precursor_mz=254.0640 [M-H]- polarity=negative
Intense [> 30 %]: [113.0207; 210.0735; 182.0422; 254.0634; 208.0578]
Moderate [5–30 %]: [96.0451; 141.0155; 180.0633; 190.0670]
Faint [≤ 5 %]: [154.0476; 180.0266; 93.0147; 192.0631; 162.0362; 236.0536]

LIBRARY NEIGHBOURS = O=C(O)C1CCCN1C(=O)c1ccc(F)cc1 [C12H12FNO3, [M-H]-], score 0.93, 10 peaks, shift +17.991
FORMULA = C12H11F2NO3
NEUTRAL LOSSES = CO2 (carbon dioxide) to 210.0735; CH2O2 (formic acid (or H2O + CO)) to 208.0578
GROUPS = carboxylic acid; amide; benzene ring; pyrrolidine; aryl fluoride
SMILES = O=C(O)C1CCCN1C(=O)c1ccc(F)c(F)c1
NAME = (2R)-1-(3,4-difluorobenzoyl)pyrrolidine-2-carboxylic acid
INSTRUMENT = Bruker timsTOF Pro 2
COLLISION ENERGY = 20 eV
CCS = 154.1
